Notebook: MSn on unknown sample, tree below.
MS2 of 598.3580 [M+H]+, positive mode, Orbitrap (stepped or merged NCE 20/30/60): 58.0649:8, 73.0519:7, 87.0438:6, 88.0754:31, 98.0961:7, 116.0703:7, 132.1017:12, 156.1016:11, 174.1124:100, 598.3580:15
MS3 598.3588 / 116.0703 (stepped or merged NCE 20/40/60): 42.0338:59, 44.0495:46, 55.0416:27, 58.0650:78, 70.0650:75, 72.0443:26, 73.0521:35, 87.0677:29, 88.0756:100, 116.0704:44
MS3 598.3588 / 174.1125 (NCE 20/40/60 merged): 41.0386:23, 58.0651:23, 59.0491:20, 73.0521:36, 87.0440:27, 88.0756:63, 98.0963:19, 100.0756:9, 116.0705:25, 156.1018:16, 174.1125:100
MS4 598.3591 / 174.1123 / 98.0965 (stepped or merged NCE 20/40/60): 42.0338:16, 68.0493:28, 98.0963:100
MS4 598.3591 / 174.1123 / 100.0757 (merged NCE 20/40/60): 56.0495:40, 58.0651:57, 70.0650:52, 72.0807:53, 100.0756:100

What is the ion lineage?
C31H52NO10+, minus C26H42O8 gives C5H10NO2+
C31H52NO10+, minus C23H36O7 gives C8H16NO3+, minus C2H4O3 gives C6H12N+
C31H52NO10+, minus C23H36O7 gives C8H16NO3+, minus C3H6O2 gives C5H10NO+
{"formula": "C31H51NO10", "smiles": "CCC1OC(=O)CC(O)C(C)C(OC2OC(C)C(O)C(N(C)C)C2O)C(CC=O)CC(C)C(=O)C=CC(C)=CC1CO", "name": "Mycaminosyltylonolide"}
